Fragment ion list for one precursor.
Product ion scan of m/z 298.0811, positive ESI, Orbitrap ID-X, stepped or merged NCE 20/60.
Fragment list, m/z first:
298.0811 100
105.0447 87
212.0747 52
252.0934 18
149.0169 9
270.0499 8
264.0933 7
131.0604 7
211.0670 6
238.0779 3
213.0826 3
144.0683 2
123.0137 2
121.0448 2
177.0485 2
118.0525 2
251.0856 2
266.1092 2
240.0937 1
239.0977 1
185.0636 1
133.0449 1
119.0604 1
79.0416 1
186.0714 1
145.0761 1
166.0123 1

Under [M+H]+, neutral M equals 298.0811 - 1.0073 = 297.0738 Da.
Candidates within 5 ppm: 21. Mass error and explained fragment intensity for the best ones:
C9H12N7O3P -0.3 ppm, 49%
C10H11F4N3O3 +0.6 ppm, 50%
C16H12FN3S +0.8 ppm, 100%
C13H13F2N3OS -3.1 ppm, 78%
C13H10F3N3O2 +4.4 ppm, 72%
The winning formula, C16H12FN3S, shows a +0.8 ppm deviation and RDBE 12.
Interpreting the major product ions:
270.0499 C14H9FN3S+, loss of ethylene (C2H4)
264.0933 C16H11FN3+, loss of hydrogen sulfide (H2S)
252.0934 C15H11FN3+, loss of CH2S
238.0779 C14H9FN3+, loss of C2H4S
Substructures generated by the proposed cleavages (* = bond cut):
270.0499 *Sc1nc(-c2ccc(F)cc2)c(-c2ccncc2)n1*
264.0933 *CCn1c(*)nc(-c2ccc(F)cc2)c1-c1ccncc1
252.0934 *Cn1c(*)nc(-c2ccc(F)cc2)c1-c1ccncc1
238.0779 *c1nc(-c2ccc(F)cc2)c(-c2ccncc2)n1*
Which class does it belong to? Organoheterocyclic compounds > Azoles > Imidazoles
Annotation: c1(-c2nc3n(c2-c2ccncc2)CCS3)ccc(F)cc1, C16H12FN3S
